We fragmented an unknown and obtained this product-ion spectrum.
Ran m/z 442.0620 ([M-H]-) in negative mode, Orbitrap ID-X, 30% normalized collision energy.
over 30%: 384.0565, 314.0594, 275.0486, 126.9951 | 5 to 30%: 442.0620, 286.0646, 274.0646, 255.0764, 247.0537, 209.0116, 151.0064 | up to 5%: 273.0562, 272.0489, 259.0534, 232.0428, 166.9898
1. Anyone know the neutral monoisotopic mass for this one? 443.0707
2. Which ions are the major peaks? 384.0565 C19H15ClN3O2S-, 232.0428 C12H10NO2S-, 126.9951 C6H4ClO-
3. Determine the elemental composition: C21H18ClN3O4S
4. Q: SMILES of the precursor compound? Cc1sc(NC(=O)COc2ccc(Cl)cc2)nc1-c1ccc2c(c1)NC(=O)C(C)O2
